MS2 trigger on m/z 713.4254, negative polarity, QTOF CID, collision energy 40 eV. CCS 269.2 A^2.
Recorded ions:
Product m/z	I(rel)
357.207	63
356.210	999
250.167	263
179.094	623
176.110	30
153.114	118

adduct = [2M-H]-
formula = C19H27N5O2
smiles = CC1(C)CN(C(=O)NCc2n[nH]c(C(C)(C)C)n2)Cc2ccccc2O1
name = N-[(5-tert-butyl-1H-1,2,4-triazol-3-yl)methyl]-2,2-dimethyl-2,3,4,5-tetrahydro-1,4-benzoxazepine-4-carboxamide
